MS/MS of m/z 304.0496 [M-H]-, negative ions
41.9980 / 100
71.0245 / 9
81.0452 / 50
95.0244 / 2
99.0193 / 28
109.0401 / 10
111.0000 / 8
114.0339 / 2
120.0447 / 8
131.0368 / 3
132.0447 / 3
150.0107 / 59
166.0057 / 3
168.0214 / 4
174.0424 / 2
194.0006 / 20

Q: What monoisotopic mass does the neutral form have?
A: 305.0567
Q: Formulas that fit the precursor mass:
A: C7H11F4N5O2S (-0.3 ppm), C14H12ClN3O3 (+0.5 ppm), C9H9F2N5O5 (-1.0 ppm), C13H12N3O4P (+1.1 ppm), C9H12ClF4N3O2 (+4.8 ppm); 30 CHNOPSFCl formulas within 5 ppm
Q: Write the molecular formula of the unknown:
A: C14H12ClN3O3
Q: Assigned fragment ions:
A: 194.0006 C9H5ClNO2-; 168.0214 C8H7ClNO-; 111.0000 C6H4Cl-; 109.0401 C5H5N2O-; 99.0193 C3H3N2O2-; 81.0452 C4H5N2-; 71.0245 C2H3N2O-; 41.9980 CNO-
Q: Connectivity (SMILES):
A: O=C(CNC(=O)c1ccc(Cl)cc1)NN=Cc1ccoc1
Q: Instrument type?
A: Orbitrap ID-X
Q: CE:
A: NCE 60
